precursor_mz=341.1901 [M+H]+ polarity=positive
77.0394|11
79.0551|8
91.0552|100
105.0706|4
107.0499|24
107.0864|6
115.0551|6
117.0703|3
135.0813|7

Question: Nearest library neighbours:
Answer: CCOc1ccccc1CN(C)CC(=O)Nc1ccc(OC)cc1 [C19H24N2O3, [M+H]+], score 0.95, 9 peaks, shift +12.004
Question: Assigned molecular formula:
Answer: C17H28N2O3S
Question: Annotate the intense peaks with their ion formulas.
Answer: 135.0813 C9H11O+; 115.0551 C9H7+; 107.0864 C8H11+; 107.0499 C7H7O+; 105.0706 C8H9+; 91.0552 C7H7+; 79.0551 C6H7+; 77.0394 C6H5+
Question: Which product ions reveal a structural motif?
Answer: 91.0552 = benzyl/tropylium, 77.0394 = phenyl
Question: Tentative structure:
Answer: CCOc1ccccc1CN1CCN(CCS(C)(=O)=O)C(C)C1
Question: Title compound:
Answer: 4-[(2-ethoxyphenyl)methyl]-1-(2-methanesulfonylethyl)-2-methylpiperazine
Question: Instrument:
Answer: Bruker timsTOF Pro 2
Question: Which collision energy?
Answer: 60 eV
Question: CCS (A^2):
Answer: 175.7
